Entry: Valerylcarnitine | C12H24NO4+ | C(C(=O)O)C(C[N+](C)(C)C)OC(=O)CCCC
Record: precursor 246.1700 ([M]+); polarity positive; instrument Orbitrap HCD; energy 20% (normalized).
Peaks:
85.0284(100%) <C4H5O2+>
246.1702(40%) <C12H24NO4+>
187.0967(21%) <C9H15O4+>
60.0808(15%) <C3H10N+>
85.0647(3%) <C5H9O+>
144.1019(2%) <C7H14NO2+>
